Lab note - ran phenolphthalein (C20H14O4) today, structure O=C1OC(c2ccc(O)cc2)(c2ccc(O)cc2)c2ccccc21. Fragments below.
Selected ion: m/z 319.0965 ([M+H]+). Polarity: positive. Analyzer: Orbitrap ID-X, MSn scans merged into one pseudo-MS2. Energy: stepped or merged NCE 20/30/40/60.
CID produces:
- strong: 141.0698 225.0545
- medium: 105.0334 115.0541 121.0283 151.0541 169.0648 197.0595 319.0965
- weak: 77.0385 95.0491 150.0463 152.0620 153.0698
